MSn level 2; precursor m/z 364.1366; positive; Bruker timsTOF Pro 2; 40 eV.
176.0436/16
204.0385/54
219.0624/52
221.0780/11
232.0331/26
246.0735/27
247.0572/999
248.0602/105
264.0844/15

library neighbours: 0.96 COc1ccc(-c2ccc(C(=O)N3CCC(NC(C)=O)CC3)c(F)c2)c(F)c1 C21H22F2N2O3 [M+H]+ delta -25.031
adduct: [M+H]+
formula: C19H19F2NO4
fragments: 247.0572 C14H9F2O2+; 219.0624 C13H9F2O+; 204.0385 C12H6F2O+
smiles: COc1ccc(-c2ccc(C(=O)NC3(CO)CCOC3)c(F)c2)c(F)c1
name: 2',3-difluoro-N-[3-(hydroxymethyl)oxolan-3-yl]-4'-methoxy-[1,1'-biphenyl]-4-carboxamide
